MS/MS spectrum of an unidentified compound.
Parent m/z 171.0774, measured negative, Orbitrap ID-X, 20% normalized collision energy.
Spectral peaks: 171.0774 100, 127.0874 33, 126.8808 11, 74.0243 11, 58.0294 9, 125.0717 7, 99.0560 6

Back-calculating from [M-H]-, 171.0774 + 1.0073 yields a neutral mass of 172.0847 Da.
Unambiguously C7H12N2O3: the only formula within 5 ppm (-0.7 ppm, RDBE 3).
How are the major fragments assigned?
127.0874 C6H11N2O-, loss of carbon dioxide (CO2)
125.0717 C6H9N2O-, loss of formic acid (or H2O + CO) (CH2O2)
99.0560 C4H7N2O-, loss of C3H4O2
74.0243 C2H4NO2-, loss of C5H7NO; glycinate
58.0294 C2H4NO-, loss of C5H7NO2
The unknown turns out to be H-pro-gly-oh; its formula is C7H12N2O3 and its SMILES is O=C(O)CNC(=O)C1CCCN1.
Caveat: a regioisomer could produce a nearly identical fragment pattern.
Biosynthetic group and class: Amino acids and Peptides; Small peptides
Taxa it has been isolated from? Homo sapiens
